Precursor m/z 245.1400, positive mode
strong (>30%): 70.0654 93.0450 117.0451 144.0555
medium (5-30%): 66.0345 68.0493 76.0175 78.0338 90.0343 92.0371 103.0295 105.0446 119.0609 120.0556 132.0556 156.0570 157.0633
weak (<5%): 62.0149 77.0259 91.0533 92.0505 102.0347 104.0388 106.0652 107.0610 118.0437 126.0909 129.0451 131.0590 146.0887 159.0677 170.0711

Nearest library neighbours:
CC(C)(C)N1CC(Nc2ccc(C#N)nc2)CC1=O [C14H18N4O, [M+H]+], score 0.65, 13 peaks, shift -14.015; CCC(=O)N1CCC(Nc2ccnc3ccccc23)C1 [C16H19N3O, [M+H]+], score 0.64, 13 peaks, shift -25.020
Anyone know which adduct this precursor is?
[M+H]+
neutral_monoisotopic_mass:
244.1324
What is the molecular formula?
C13H16N4O
Precursor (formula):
C13H17N4O+
Peaks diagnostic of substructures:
70.0654 = pyrrolinium (proline/pyrrolidine immonium)
Which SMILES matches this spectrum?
CCC(=O)N1CCC(Nc2ccc(C#N)nc2)C1
Instrument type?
Bruker timsTOF Pro 2
Energy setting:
60 eV
CCS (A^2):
162.2
